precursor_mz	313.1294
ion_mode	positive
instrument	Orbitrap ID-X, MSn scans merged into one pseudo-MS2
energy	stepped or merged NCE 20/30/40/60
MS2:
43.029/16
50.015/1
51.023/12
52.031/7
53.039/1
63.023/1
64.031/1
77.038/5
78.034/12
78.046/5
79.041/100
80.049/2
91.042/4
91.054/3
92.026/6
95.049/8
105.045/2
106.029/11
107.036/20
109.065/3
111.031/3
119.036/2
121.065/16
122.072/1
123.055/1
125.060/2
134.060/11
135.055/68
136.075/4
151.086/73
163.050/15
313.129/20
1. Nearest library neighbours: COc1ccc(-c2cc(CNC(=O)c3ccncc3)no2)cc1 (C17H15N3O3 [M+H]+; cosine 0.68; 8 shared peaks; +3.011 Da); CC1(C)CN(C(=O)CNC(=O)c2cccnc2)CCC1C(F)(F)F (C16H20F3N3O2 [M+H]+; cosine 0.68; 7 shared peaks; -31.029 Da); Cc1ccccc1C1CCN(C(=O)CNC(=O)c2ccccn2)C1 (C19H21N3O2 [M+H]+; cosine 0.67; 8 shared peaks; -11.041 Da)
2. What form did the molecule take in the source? [M+H]+
3. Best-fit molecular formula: C16H16N4O3
4. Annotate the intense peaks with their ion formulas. 151.086 C8H11N2O+; 135.055 C7H7N2O+; 79.041 C5H5N+
5. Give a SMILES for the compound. COc1ccc(C=NNC(=O)CNC(=O)c2ccncc2)cc1
